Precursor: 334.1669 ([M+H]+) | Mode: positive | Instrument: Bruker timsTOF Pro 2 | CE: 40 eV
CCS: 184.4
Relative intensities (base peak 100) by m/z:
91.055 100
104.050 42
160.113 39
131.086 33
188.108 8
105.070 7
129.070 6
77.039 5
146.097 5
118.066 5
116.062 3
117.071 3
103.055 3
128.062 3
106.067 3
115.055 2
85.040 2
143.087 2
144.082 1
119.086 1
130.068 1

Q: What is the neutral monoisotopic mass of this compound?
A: 333.1590
Q: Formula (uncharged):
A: C19H19N5O
Q: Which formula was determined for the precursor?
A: C19H20N5O+
Q: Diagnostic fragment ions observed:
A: 77.039 = phenyl
Q: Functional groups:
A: amide, benzene ring
Q: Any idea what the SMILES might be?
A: c1ccc(-c2nnnn2CC(=O)N2CC(C)(c3ccccc3)C2)cc1
